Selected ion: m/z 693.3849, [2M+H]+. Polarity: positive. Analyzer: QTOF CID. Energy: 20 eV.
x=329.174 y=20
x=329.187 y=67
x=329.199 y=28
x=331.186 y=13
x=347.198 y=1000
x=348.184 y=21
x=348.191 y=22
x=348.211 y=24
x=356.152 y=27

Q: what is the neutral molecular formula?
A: C19H26N2O4
Q: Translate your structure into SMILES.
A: CC(=O)Nc1ccc(NC(=O)C(C)(CC(=O)O)C2CCCCC2)cc1
